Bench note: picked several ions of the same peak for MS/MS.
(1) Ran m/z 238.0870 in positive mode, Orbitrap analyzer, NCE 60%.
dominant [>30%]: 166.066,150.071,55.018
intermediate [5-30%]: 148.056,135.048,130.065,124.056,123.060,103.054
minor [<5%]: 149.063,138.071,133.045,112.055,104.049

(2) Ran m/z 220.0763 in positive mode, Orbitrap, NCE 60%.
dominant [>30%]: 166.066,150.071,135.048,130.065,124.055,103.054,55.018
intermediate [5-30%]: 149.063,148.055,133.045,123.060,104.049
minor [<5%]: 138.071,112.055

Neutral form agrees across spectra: 237.0797 from 238.0870 as [M+H]+, 237.0796 from 220.0763 as [M+H-H2O]+.
- Molecular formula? C12H12FNO3
- List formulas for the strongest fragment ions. from the [M+H-H2O]+ precursor, 150.071 C9H9FN+; 135.048 C8H6FN+; 130.065 C9H8N+; 103.054 C8H7+; 55.018 C3H3O+
- In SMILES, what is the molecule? O=C(O)CCN1C(=O)CCc2cc(F)ccc21
